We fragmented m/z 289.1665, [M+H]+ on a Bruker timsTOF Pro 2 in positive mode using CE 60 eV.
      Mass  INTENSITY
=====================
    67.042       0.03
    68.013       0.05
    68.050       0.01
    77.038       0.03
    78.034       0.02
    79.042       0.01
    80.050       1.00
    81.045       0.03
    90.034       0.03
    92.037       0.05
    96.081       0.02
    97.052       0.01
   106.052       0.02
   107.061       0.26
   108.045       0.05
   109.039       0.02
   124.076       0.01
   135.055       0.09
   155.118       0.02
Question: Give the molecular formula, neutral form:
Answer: C15H20N4O2
Question: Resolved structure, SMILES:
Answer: CN1CC2C(CCCN2C(=O)c2c[nH]nc2C2CC2)C1=O
Question: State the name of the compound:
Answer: (4aR,7aS)-1-(3-cyclopropyl-1H-pyrazole-4-carbonyl)-6-methyl-octahydro-1H-pyrrolo[3,4-b]pyridin-5-one
